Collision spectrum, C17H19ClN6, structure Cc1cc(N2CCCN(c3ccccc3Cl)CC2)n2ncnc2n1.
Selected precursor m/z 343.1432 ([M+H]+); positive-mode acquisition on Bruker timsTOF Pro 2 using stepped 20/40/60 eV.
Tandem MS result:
    343.144(100%) "C17H20ClN6+"
    190.109(27%) "C9H12N5+"
    176.094(38%) "C8H10N5+"
    168.056(17%)
    166.042(5%) "C9H9ClN+"
    162.078(43%) "C7H8N5+"
    149.082(8%)
    148.077(4%)
    140.027(12%) "C7H7ClN+"
    138.011(12%) "C7H5ClN+"
    135.067(13%) "C6H7N4+"
    111.000(5%) "C6H4Cl+"
    109.051(19%)
    108.056(4%)
Collision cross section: 173.7
